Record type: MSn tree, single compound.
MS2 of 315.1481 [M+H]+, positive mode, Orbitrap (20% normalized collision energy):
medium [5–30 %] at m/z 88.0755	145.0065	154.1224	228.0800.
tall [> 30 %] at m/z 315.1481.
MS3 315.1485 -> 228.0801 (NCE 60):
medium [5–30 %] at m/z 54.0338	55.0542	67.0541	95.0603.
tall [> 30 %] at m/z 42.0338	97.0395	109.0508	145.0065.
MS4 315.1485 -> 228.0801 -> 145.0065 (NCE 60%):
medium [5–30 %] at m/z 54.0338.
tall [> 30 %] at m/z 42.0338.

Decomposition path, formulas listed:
C13H23N4O3S+ -(C4H9NO)-> C9H14N3O2S+ -(C5H9N)-> C4H5N2O2S+
1. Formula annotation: C13H22N4O3S
2. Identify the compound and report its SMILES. C1(CNS(=O)(=O)c2cnn(C)c2)(N2CCOCC2)CCC1
